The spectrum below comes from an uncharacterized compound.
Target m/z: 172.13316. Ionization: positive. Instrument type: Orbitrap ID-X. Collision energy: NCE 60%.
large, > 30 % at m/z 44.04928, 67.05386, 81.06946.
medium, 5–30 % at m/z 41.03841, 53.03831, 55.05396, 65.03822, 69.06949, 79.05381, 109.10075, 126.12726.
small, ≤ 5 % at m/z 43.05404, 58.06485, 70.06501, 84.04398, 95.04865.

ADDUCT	[M+H]+
PRECURSOR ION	C9H18NO2+
FRAGMENTS	126.12726 C8H16N+; 109.10075 C8H13+; 81.06946 C6H9+; 79.05381 C6H7+; 67.05386 C5H7+; 55.05396 C4H7+; 44.04928 C2H6N+; 41.03841 C3H5+
NEUTRAL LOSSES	CH2O2 (formic acid (or H2O + CO)) to 126.12726
FORMULA	C9H17NO2
RDBE	2
SMILES	C1CCCC(C(C)(N)C(=O)O)C1
